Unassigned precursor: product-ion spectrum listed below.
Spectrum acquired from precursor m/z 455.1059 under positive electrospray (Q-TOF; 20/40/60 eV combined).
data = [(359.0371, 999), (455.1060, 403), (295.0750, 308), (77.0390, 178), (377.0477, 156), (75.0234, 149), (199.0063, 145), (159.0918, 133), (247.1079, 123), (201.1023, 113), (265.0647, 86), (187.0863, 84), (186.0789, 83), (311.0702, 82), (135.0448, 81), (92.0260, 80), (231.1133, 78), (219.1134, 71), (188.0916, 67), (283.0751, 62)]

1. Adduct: [M+H]+
2. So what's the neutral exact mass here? 454.0981
3. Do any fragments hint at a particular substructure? 77.0390 = phenyl
4. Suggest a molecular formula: C18H22N4O6S2
5. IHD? 10
6. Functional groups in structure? methoxy, benzene ring, pyrazole
7. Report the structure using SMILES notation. c1(C)cc(C)n(S(=O)(=O)c2cc(S(=O)(=O)n3nc(C)cc3C)c(OC)cc2OC)n1
